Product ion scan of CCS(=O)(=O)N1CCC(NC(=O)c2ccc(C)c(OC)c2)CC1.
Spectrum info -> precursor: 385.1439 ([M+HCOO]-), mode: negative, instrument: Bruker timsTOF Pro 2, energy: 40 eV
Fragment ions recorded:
strong (>30%): 247.145
medium (5-30%): 163.077 218.117 339.139
